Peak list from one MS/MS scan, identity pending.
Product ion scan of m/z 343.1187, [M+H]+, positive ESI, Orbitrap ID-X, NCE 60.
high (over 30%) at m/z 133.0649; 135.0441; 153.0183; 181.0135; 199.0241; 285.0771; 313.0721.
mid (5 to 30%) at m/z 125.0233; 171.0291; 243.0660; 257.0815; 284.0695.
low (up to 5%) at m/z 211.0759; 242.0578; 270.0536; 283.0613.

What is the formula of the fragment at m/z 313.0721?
C17H13O6+
Neutral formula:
C19H18O6
Compound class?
O-methylated flavonoids
What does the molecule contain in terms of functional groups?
methoxy; benzene ring
Q: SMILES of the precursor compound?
COc1ccc(-c2cc(=O)c3c(OC)cc(OC)c(OC)c3o2)cc1
What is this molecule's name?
6-Demethoxytangeretin
